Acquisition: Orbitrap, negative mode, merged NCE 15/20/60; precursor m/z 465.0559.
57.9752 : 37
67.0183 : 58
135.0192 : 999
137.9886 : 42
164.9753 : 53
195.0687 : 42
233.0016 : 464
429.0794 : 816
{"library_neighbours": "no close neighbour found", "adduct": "[M+Cl]-", "formula": "C20H19ClN4O3S", "precursor_ion": "C20H19Cl2N4O3S-", "fragments": "429.0794 C20H18ClN4O3S-; 195.0687 C10H12ClN2-; 67.0183 C4H3O-", "smiles": "O=C(Nc1nc(CC(=O)N2CCN(c3cccc(Cl)c3)CC2)cs1)c1ccco1"}
